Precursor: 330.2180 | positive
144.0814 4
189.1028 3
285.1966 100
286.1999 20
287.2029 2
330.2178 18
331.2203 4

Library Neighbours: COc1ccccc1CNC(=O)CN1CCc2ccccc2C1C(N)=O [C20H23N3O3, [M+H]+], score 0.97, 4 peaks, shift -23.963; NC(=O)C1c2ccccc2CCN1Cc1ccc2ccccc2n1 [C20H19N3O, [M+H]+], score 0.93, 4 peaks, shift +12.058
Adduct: [M+H]+
Candidate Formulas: C19H27N3O2 (+1.2 ppm), C14H28ClN7 (+3.8 ppm), C9H28FN9OS (-4.4 ppm), C15H23N9 (+9.4 ppm); 20 CHNOPSFCl formulas within 10 ppm
Formula: C19H27N3O2
Precursor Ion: C19H28N3O2+
Smiles: NC(=O)C1Cc2ccccc2CN1CC(=O)NCC1CCCCC1
Name: 2-{[(cyclohexylmethyl)carbamoyl]methyl}-1,2,3,4-tetrahydroisoquinoline-3-carboxamide
Instrument: Bruker timsTOF Pro 2
Collision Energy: 20 eV
Ccs: 187.9
